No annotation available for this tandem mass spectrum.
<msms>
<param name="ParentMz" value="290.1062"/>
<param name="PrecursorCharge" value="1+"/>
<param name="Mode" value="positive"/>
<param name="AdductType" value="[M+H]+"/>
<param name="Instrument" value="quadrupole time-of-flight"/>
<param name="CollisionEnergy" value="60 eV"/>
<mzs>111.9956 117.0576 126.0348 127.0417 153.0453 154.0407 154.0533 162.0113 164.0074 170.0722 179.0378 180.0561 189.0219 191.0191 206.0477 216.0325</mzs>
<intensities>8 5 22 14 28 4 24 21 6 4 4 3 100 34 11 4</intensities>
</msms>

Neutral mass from [M+H]+: 290.1062 - 1.0073 = 289.0989 Da.
Accurate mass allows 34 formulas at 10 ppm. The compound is C15H16ClN3O (+2.5 ppm, 9 rings plus double bonds).
Interpreting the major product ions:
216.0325 C11H7ClN3+, loss of C4H10O
206.0477 C10H9ClN3+, loss of C5H8O
189.0219 C10H6ClN2+, loss of C5H11NO
170.0722 C10H8N3+, loss of C5H9ClO
154.0533 C10H6N2+, loss of C5H11ClNO
153.0453 C10H5N2+, loss of C5H12ClNO
111.9956 C5H3ClN+, loss of C10H14N2O
Substructures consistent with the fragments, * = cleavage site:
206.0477 *Nc1ccc(-c2ncccc2Cl)cn1
189.0219 *c1ccc(-c2ncccc2Cl)cn1
170.0722 *Nc1ccc(-c2ncccc2*)cn1
154.0533 *c1ccc(-c2ncccc2*)cn1
Confirmed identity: N-{3-chloro-[2,3'-bipyridin]-6'-yl}-2,2-dimethylpropanamide, C15H16ClN3O, CC(C)(C)C(=O)Nc1ccc(-c2ncccc2Cl)cn1
